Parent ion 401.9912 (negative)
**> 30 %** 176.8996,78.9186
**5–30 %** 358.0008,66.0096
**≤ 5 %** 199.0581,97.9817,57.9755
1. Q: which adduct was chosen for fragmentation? [M-H]-
2. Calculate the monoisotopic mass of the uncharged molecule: 402.9990
3. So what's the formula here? C17H14BrN3O2S
4. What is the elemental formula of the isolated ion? C17H13BrN3O2S-
5. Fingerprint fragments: 78.9186 = bromide
6. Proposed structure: n1(-c2ccc(C3CC3)c3ccccc23)c(Br)nnc1SCC(=O)O
7. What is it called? Lesinurad
8. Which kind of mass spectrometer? Orbitrap ID-X, MSn scans merged into one pseudo-MS2
9. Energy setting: NCE 15/20/40/60 merged
